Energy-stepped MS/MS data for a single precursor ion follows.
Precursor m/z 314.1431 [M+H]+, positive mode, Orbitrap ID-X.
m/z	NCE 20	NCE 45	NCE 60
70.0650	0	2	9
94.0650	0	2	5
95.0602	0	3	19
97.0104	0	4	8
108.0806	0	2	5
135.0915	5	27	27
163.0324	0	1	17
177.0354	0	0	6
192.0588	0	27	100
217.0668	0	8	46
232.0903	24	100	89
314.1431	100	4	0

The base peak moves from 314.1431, C16H20N5S+, at the lowest energy to 192.0588, C9H10N3S+, at the highest.
- Formula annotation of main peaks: 232.0903 C12H14N3S+, 217.0668 C11H11N3S+, 192.0588 C9H10N3S+, 163.0324 C8H7N2S+, 135.0915 C8H11N2+, 95.0602 C5H7N2+
- Identify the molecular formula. C16H19N5S
- Give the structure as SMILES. c1nn(CC2CN(c3ncnc4sc(CC)cc34)C2)cc1C
- Common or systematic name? 1-[(1-{6-ethylthieno[2,3-d]pyrimidin-4-yl}azetidin-3-yl)methyl]-4-methyl-1H-pyrazole
